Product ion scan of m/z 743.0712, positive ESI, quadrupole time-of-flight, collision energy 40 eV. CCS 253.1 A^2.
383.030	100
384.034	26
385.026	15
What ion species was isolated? [2M+Na]+
Elemental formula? C17H13FN2O2S2
